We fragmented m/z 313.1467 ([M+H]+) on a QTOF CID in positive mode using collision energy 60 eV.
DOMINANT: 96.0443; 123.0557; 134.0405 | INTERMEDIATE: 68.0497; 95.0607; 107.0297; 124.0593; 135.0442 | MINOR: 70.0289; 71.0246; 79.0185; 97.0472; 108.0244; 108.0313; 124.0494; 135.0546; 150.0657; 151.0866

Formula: C17H17FN4O
Smiles: CCOc1ncnc2c1CN(Cc1ccc(C#N)cc1F)CC2
